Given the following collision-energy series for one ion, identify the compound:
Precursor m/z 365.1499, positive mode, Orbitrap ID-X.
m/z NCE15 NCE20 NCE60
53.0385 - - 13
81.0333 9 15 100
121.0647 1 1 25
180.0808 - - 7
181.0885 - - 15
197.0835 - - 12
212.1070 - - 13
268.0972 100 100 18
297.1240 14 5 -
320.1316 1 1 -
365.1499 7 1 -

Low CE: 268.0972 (C16H14NO3+) most intense. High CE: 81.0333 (C5H5O+) most intense.
- In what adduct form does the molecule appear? [M+H]+
- What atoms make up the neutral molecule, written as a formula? C21H20N2O4
- Canonical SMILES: c1coc(CNC(=O)c2cccc(NC(=O)Cc3ccc(OC)cc3)c2)c1
- Putative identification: N-(2-furylmethyl)-3-{[(4-methoxyphenyl)acetyl]amino}benzamide
